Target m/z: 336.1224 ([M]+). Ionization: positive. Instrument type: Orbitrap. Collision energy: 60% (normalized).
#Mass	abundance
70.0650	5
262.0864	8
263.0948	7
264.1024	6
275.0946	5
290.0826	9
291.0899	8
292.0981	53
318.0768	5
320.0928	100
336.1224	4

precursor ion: C20H18NO4+
fragments: 320.0928 C19H14NO4+, 292.0981 C18H14NO3+, 291.0899 C18H13NO3+, 290.0826 C18H12NO3+, 262.0864 C17H12NO2+
formula: C20H18NO4+
class: Alkaloids and derivatives > Protoberberine alkaloids and derivatives
np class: Alkaloids / Tyrosine alkaloids
groups: methoxy, benzene ring, pyridine
smiles: COc1cc2c(cc1OC)-c1cc3ccc4c(c3c[n+]1CC2)OCO4
name: Epiberberine
